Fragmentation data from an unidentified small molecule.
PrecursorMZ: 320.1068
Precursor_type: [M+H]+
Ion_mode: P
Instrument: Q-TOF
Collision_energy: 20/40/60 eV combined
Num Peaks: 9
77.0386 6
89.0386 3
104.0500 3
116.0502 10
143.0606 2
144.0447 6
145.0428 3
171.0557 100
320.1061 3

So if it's [M+H]+, the molecule itself is 320.1068 - 1.0073 = 319.0995 Da.
Formula: C15H17N3O3S, +1.4 ppm, RDBE 9 (one of 60 candidates at 10 ppm).
Consistent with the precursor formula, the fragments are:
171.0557 C10H7N2O+, loss of C5H11NO2S
77.0386 C6H5+, loss of C9H13N3O3S; phenyl
Fragment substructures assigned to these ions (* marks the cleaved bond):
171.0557 *C(=O)c1cnn(-c2ccccc2)c1
77.0386 *c1ccccc1
Everything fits N-(1,1-dioxo-1lambda6-thiolan-3-yl)-N-methyl-1-phenyl-1H-pyrazole-4-carboxamide, C15H17N3O3S, SMILES c1(C(=O)N(C)C2CCS(=O)(=O)C2)cnn(-c2ccccc2)c1.
